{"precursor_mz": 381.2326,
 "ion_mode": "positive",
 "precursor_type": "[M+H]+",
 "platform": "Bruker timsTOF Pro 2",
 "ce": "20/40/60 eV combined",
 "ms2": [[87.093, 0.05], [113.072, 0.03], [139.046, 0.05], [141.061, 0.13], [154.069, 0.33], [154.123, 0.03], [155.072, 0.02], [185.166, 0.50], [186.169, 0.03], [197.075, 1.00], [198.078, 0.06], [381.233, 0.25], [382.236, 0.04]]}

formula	C19H32N4O2S
smiles	C1COCCC12CCN(C(=O)NCCc1nc(CC)c(C)s1)CCN2C
